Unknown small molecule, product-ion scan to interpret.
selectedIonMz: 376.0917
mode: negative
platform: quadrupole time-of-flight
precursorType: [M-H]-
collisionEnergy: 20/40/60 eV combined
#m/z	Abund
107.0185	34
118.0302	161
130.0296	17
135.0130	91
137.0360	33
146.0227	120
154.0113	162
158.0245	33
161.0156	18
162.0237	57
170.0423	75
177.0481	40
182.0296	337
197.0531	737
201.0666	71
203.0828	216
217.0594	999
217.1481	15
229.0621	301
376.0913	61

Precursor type [M-H]-; M(neutral) = 376.0917 + 1.0073 = 377.0990 Da.
Taking C18H14F3N3O3 from the 127 candidates at 10 ppm (+0.7 ppm error, RDBE 12).
Consistent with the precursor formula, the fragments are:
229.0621 C12H9N2O3-, loss of C6H4F3N
217.0594 C9H8F3N2O-, loss of C9H5NO2
203.0828 C11H11N2O2-, loss of C7H2F3NO
197.0531 C9H7F2N2O-, loss of C9H6FNO2
182.0296 C8H4F2N2O-, loss of C10H9FNO2
154.0113 C7H2F2NO-, loss of C11H11FN2O2
118.0302 C7H4NO-, loss of C11H9F3N2O2
Here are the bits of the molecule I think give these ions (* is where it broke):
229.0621 *C(=O)CN(C)C(=O)Cc1noc2ccccc12
217.0594 *N(C)CC(=O)Nc1ccc(F)c(F)c1F
203.0828 *CN(C)C(=O)Cc1noc2ccccc12
118.0302 *c1noc2ccccc12
Identified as 2-[2-(1,2-benzoxazol-3-yl)-N-methylacetamido]-N-(2,3,4-trifluorophenyl)acetamide (C18H14F3N3O3); SMILES: CN(CC(=O)Nc1ccc(F)c(F)c1F)C(=O)Cc1noc2ccccc12
